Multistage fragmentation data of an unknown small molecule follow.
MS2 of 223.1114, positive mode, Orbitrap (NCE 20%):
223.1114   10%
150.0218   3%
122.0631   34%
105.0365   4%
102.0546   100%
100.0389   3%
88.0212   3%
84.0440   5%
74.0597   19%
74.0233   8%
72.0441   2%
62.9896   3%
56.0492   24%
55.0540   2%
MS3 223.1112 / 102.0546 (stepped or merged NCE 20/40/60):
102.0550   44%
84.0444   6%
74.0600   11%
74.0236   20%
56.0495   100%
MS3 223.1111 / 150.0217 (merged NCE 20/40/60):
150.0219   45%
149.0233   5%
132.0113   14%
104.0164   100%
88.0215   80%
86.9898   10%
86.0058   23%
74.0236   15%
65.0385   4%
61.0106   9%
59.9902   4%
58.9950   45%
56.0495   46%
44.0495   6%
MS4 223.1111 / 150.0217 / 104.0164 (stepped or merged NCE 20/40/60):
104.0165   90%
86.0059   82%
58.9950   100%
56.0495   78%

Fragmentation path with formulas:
C8H19N2O3S+, minus C4H11NOS gives C4H8NO2+
C8H19N2O3S+, minus C4H11N gives C4H8NO3S+, minus CH2O2 gives C3H6NOS+
1. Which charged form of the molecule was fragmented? [M+H]+
2. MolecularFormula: C8H18N2O3S
3. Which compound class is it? Carboxylic acids and derivatives / Amino acids, peptides, and analogues
4. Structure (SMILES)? CCCCS(=N)(=O)CCC(N)C(=O)O
